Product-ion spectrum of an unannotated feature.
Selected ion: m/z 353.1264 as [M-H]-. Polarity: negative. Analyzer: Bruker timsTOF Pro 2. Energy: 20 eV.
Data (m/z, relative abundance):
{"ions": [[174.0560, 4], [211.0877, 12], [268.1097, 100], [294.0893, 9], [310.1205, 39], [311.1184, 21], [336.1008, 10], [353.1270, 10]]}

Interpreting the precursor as [M-H]- gives M = 353.1264 + 1.0073, i.e. 354.1337 Da.
Within 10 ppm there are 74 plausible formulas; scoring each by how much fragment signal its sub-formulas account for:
C11H18N10O2S +0.5 ppm, 100%
C16H23N2O5P -2.2 ppm, 100%
C18H18N4O4 +2.5 ppm, 100%
C10H19F5N4O4 +2.9 ppm, 100%
C10H22N6O6S +4.3 ppm, 100%
Fragment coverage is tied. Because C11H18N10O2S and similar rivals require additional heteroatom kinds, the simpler C18H18N4O4 is chosen (+2.5 ppm; RDBE 12).
Formulas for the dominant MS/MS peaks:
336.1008 C18H14N3O4-, loss of ammonia (H3N)
311.1184 C16H15N4O3-, loss of ketene (C2H2O)
310.1205 C17H16N3O3-, loss of isocyanic acid (CHNO)
294.0893 C16H12N3O3-, loss of C2H5NO
268.1097 C15H14N3O2-, loss of C3H3NO2
Fragment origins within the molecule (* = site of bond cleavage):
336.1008 *C(=O)NC(=O)c1cccc(NC(=O)CN(C(C)=O)c2ccccc2)c1
311.1184 *N(CC(=O)Nc1cccc(C(=O)NC(N)=O)c1)c1ccccc1
310.1205 *NC(=O)c1cccc(NC(=O)CN(C(C)=O)c2ccccc2)c1
268.1097 *NC(=O)c1cccc(NC(=O)CN(*)c2ccccc2)c1
Spectrum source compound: CC(=O)N(CC(=O)Nc1cccc(C(=O)NC(N)=O)c1)c1ccccc1, C18H18N4O4.
